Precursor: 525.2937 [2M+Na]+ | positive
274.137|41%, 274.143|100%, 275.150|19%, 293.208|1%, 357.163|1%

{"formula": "C14H21NO3", "instrument": "Bruker timsTOF Pro 2", "collision_energy": "40 eV", "ccs": "228.0"}
